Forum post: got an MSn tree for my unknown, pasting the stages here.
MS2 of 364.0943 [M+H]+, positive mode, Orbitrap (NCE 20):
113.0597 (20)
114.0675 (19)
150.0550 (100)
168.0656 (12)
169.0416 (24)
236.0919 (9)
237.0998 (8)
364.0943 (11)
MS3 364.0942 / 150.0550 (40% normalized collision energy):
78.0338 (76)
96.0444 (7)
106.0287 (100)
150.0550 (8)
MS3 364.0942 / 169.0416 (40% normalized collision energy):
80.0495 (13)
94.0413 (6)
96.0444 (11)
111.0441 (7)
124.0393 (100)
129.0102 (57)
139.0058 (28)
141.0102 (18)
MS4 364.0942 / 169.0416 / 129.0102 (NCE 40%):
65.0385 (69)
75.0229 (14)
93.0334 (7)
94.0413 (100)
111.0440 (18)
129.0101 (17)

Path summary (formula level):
C18H19ClNO5+, minus C10H11ClO3 gives C8H8NO2+
C18H19ClNO5+, minus C9H9NO4 gives C9H10ClO+, minus C3H4 gives C6H6ClO+
Q: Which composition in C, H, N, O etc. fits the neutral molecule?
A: C18H18ClNO5
Q: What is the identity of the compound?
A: Etofibrate
Q: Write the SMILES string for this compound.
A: CC(C)(Oc1ccc(Cl)cc1)C(=O)OCCOC(=O)c1cccnc1
